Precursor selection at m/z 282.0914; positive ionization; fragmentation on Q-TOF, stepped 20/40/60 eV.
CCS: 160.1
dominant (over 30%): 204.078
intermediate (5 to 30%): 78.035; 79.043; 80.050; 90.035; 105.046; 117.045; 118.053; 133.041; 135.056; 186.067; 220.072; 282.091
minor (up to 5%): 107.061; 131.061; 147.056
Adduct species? [M+H]+
Molecule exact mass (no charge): 281.0834
Formula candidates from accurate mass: C12H15N3O3S (+2.5 ppm), C8H14F2N5O2P (-4.2 ppm), C15H11F4N (+4.8 ppm), C13H16NO4P (+8.6 ppm), C9H19N3O3S2 (-9.5 ppm); 32 CHNOPSFCl formulas within 10 ppm
Molecular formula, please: C12H15N3O3S
Canonical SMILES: Cc1nonc1COc1cccc(N=S(C)(C)=O)c1
